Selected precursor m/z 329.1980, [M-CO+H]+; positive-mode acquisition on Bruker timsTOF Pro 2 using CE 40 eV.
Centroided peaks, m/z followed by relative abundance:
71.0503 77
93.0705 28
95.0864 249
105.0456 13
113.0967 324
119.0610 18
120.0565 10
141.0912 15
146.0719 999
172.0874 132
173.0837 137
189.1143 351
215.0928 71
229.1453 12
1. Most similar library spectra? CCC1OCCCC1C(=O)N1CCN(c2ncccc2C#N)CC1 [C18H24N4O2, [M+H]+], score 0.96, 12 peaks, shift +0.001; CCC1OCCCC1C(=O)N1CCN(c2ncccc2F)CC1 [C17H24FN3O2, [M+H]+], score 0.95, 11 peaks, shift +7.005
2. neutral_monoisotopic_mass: 356.1848
3. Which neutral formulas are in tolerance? C10H26FN8O3P (+1.9 ppm), C19H24N4O3 (+2.2 ppm), C19H27ClF2N2 (+7.2 ppm), C12H29FN6OS2 (+7.9 ppm), C19H29FO3S (+9.8 ppm); 50 CHNOPSFCl formulas within 10 ppm
4. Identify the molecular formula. C19H24N4O3
5. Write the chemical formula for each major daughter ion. 189.1143 C10H13N4+; 173.0837 C9H9N4+; 146.0719 C8H8N3+
6. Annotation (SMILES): N1(C2CC2)C(=O)CCC(NC(=O)c2ccoc2CC)C1c1ccnn1C
